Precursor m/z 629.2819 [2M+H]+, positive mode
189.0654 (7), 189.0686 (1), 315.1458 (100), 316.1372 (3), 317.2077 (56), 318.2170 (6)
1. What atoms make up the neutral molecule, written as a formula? C16H18N4O3
2. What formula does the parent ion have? C32H37N8O6+
3. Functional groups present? amide; lactam; benzene ring; piperazine; imidazole
4. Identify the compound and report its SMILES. CCn1c(=O)[nH]c2ccc(C(=O)N3CC(=O)N(C)C4CC43)cc21
5. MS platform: Bruker timsTOF Pro 2
6. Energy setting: 20 eV
7. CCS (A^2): 234.4
